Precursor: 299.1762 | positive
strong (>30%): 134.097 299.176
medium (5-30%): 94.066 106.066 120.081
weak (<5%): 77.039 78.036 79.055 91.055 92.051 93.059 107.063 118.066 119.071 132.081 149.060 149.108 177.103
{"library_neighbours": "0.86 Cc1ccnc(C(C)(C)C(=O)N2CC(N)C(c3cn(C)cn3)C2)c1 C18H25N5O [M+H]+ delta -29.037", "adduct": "[M+H]+", "formula": "C18H22N2O2", "fragments": "134.097 C9H12N+, 120.081 C8H10N+, 94.066 C6H8N+", "diagnostic_ions": "77.039 = phenyl", "groups": "amide; benzene ring; pyridine", "smiles": "Cc1ccc(C(C)(C)NC(=O)CCOc2ccccc2)cn1", "instrument": "Bruker timsTOF Pro 2", "collision_energy": "stepped 20/40/60 eV", "ccs": "166.1"}
